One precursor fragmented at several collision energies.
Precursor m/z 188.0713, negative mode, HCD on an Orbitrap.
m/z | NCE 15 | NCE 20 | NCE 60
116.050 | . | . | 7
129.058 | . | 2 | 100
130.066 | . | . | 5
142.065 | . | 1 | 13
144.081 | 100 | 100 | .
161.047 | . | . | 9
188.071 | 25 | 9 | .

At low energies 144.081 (C10H10N-) dominates the spectrum; 129.058 (C9H7N-) does so at high energies.
ADDUCT: [M-H]-
FRAGMENTS: 144.081 C10H10N-; 142.065 C10H8N-; 129.058 C9H7N-
FORMULA: C11H11NO2
SMILES: Cc1cc2ccccc2n1CC(=O)O
